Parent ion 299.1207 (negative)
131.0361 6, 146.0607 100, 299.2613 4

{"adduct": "[M-H]-", "candidate_formulas": "C17H17FN2O2 (+1.9 ppm), C9H21FN4O4S (+4.1 ppm), C20H16N2O (+5.7 ppm), C10H14F2N8O (+7.0 ppm); 35 CHNOPSFCl formulas within 10 ppm", "formula": "C17H17FN2O2", "fragments": "146.0607 C9H8NO-; 131.0361 C8H5NO-", "smiles": "C(C(=O)NC1CCCc2[nH]c(=O)ccc21)c1cccc(F)c1", "instrument": "Bruker timsTOF Pro 2", "collision_energy": "20 eV", "ccs": "181.7"}
